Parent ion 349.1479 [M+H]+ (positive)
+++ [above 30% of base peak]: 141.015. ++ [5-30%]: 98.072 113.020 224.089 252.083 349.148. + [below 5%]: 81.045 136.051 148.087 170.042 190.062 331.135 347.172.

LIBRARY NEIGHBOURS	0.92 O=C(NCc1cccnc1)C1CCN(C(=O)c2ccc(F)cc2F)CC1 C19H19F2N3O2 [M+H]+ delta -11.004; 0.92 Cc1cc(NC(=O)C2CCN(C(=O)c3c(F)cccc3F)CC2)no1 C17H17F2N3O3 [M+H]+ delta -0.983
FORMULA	C17H18F2N4O2
PRECURSOR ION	C17H19F2N4O2+
FRAGMENTS	252.083 C13H12F2NO2+, 224.089 C12H12F2NO+, 141.015 C7H3F2O+, 113.020 C6H3F2+, 98.072 C4H8N3+
SMILES	Cn1ccc(NC(=O)C2CCN(C(=O)c3ccc(F)cc3F)CC2)n1
INSTRUMENT	Bruker timsTOF Pro 2
COLLISION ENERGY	20/40/60 eV combined
CCS	174.8
